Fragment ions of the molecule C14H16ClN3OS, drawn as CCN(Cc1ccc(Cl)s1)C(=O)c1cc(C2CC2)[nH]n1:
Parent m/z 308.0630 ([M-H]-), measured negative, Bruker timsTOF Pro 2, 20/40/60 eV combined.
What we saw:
96.004 = 6 <C5H4S-> / 107.992 = 11 <C5H2NS-> / 110.007 = 4 <C5H4NS-> / 123.015 = 9 <C6H5NS-> / 138.038 = 71 <C7H8NS-> / 145.078 = 4 / 202.008 = 23 <C9H4N3OS-> / 238.099 = 4 / 242.041 = 2 / 243.048 = 46 <C12H9N3OS-> / 272.087 = 100 <C14H14N3OS-> / 308.064 = 3 <C14H15ClN3OS->
Collision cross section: 175.2
